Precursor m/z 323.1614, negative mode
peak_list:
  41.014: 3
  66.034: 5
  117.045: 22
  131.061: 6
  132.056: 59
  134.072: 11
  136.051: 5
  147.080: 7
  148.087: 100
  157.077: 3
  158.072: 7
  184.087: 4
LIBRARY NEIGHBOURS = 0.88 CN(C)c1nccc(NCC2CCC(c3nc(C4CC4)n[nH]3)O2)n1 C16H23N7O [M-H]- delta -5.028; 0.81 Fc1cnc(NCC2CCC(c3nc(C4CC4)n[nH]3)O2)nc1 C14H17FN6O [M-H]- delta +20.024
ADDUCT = [M-H]-
CANDIDATE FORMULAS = C12H20F4N6 (+0.4 ppm), C13H25FN2O6 (-3.0 ppm), C9H21F5N6O (-3.2 ppm), C17H20N6O (-3.6 ppm), C9H22ClFN10 (-4.5 ppm); 18 CHNOPSFCl formulas within 5 ppm
FORMULA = C17H20N6O
SMILES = Cc1cc(NCC2CCC(c3nc(C4CC4)n[nH]3)O2)c(C#N)cn1
INSTRUMENT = Orbitrap ID-X
COLLISION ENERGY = NCE 60
